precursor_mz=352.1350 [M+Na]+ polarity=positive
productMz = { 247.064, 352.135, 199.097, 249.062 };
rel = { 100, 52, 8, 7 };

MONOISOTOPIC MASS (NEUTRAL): 329.1449. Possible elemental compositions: C19H23NO2S (+2.5 ppm), C13H25F2NO4S (-4.4 ppm), C12H26ClFN3O2P (+6.9 ppm); 44 CHNOPSFCl formulas within 10 ppm. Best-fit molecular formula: C19H23NO2S. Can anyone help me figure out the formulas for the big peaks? 247.064 C11H14NNaO2S+; 199.097 C11H14NNaO+. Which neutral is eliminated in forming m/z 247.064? C8H9. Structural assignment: Cc1ccc(CS(=O)CC(=O)NCCc2ccccc2C)cc1. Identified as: N-[2-(2-methylphenyl)ethyl]-2-[(4-methylphenyl)methanesulfinyl]acetamide. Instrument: Bruker timsTOF Pro 2. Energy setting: 20 eV. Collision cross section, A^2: 179.3.
